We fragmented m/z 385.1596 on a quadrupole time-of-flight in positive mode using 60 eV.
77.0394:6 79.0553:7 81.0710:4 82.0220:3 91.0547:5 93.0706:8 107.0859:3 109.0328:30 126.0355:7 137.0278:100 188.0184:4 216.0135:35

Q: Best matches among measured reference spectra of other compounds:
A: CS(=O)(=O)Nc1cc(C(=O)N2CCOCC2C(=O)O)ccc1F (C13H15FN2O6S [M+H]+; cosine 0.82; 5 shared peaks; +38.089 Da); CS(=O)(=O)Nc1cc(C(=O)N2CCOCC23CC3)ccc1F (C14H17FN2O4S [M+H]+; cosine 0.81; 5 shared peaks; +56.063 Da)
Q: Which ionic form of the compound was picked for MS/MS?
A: [M+H]+
Q: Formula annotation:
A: C18H25FN2O4S
Q: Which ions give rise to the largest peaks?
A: 216.0135 C8H7FNO3S+, 188.0184 C7H7FNO2S+, 107.0859 C8H11+, 91.0547 C7H7+, 81.0710 C6H9+
Q: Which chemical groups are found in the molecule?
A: amide, aniline nitrogen, sulfonamide, benzene ring, aryl fluoride
Q: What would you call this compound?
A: 4-fluoro-3-methanesulfonamido-N-({1-oxaspiro[4.5]decan-2-yl}methyl)benzamide
Q: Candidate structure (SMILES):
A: CS(=O)(=O)Nc1cc(C(=O)NCC2CCC3(CCCCC3)O2)ccc1F
